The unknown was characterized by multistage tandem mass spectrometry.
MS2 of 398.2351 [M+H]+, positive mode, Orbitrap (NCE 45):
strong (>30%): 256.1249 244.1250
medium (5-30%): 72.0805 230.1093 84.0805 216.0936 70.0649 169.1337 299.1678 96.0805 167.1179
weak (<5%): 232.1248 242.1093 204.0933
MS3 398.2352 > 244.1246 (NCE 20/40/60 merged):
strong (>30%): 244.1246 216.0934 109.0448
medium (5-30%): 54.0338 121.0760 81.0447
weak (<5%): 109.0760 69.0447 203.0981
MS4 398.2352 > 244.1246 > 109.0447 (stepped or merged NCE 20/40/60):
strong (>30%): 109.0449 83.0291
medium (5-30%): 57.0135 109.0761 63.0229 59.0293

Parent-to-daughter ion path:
C22H29FN5O+ -(C8H14N2O)-> C14H15FN3+ -(C7H9N3)-> C7H6F+
Q: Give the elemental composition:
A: C22H28FN5O
Q: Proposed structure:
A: O=C(CN1CCCN(c2ccnc(Cc3ccc(F)cc3)n2)CC1)N1CCCC1
